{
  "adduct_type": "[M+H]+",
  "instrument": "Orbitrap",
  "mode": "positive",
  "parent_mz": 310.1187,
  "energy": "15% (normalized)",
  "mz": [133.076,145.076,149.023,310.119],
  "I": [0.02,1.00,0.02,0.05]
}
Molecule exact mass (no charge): 309.1113. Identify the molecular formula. C17H15N3O3. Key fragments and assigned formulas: 145.076 C9H9N2+. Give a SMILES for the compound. Cn1nc(CNC(=O)c2ccc3c(c2)OCO3)c2ccccc21.
